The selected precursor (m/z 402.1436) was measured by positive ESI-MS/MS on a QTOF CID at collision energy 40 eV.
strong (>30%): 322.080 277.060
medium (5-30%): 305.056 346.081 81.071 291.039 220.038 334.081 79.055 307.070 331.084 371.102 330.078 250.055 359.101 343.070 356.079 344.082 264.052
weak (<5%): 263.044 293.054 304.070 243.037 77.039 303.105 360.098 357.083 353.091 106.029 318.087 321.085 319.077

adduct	[M+H]+
neutral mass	401.1351
precursor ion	C21H19F3N3O2+
fragments	346.081 C17H11F3N3O2+; 334.081 C16H11F3N3O2+; 322.080 C15H11F3N3O2+; 307.070 C15H10F3N2O2+; 291.039 C14H6F3N2O2+; 277.060 C14H8F3N2O+; 81.071 C6H9+; 79.055 C6H7+
formula	C21H18F3N3O2
rdbe	13
groups	amide, benzene ring, pyridine, pyrrolidine, trifluoromethyl
smiles	Cc1noc2nc(-c3cccc(C(F)(F)F)c3)cc(C(=O)N3CC4CC3(C)C4)c12
